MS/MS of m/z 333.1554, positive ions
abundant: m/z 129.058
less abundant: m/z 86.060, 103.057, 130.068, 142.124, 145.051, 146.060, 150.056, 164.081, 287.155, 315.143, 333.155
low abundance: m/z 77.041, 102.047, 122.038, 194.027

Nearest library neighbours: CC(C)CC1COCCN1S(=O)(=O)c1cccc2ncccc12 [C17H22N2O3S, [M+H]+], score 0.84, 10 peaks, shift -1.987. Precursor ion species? [M+H]+. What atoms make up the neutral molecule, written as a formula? C16H20N4O4. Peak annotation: 287.155 C15H19N4O2+, 150.056 C8H8NO2+, 145.051 C7H5N4+, 122.038 C7H6O2+. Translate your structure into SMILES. CCCC(C(=O)O)n1ccc(NC(=O)c2noc3c2CCCC3)n1. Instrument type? Bruker timsTOF Pro 2. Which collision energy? stepped 20/40/60 eV. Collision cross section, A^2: 184.3.
